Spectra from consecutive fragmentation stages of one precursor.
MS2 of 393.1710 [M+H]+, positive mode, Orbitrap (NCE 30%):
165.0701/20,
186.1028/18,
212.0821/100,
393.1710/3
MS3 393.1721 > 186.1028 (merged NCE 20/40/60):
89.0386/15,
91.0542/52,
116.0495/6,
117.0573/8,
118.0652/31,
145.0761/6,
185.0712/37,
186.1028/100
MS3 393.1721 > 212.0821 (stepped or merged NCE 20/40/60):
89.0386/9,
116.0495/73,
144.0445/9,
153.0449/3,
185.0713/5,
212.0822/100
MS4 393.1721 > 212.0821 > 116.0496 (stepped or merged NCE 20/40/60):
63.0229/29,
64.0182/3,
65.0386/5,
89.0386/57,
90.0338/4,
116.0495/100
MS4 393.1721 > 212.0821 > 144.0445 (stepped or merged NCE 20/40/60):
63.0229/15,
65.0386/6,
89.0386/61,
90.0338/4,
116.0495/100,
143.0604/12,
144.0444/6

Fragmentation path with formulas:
C25H21N4O+ -(C14H9NO)-> C11H12N3+
C25H21N4O+ -(C13H11N)-> C12H10N3O+ -(C4H4N2O)-> C8H6N+
Q: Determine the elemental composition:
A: C25H20N4O
Q: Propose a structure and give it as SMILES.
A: Cc1ncc(NC(=O)NC2c3ccccc3-c3ccccc32)c(-c2ccccc2)n1
Q: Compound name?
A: TrkA-IN-1
